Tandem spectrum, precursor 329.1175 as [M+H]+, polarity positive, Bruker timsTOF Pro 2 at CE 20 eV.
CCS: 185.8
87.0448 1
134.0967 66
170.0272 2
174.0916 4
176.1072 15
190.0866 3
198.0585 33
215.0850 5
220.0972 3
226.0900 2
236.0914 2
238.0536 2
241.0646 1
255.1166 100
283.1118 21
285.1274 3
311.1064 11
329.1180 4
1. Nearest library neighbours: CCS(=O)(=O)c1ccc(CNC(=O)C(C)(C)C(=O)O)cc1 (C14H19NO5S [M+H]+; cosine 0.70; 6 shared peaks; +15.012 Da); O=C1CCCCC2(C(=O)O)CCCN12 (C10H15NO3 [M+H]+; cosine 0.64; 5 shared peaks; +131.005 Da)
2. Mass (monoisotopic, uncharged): 328.1093
3. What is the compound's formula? C14H20N2O5S
4. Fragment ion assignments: 311.1064 C14H19N2O4S+; 283.1118 C13H19N2O3S+; 255.1166 C12H19N2O2S+; 215.0850 C9H15N2O2S+; 198.0585 C9H12NO2S+; 176.1072 C11H14NO+; 174.0916 C11H12NO+
5. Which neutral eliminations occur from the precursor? H2O (water) to 311.1064, CH2O2 (formic acid (or H2O + CO)) to 283.1118
6. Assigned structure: CCNS(=O)(=O)c1ccc(CNC(=O)C(C)(C)C(=O)O)cc1
